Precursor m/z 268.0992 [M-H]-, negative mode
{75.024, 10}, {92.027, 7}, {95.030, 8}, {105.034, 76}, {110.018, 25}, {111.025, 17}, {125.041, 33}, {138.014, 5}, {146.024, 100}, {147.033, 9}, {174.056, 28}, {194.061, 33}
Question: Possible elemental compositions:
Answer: C13H16FNO4 (+0.5 ppm), C14H12FN5 (-4.4 ppm), C16H15NO3 (+4.8 ppm); 21 CHNOPSFCl formulas within 10 ppm
Question: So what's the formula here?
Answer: C13H16FNO4
Question: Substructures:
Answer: carboxylic acid; amide; methoxy; benzene ring; aryl fluoride
Question: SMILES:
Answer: COc1ccc(C(=O)NC(C(=O)O)C(C)C)c(F)c1
Question: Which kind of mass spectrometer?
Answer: Bruker timsTOF Pro 2
Question: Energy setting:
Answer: 40 eV
Question: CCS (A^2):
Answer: 230.9
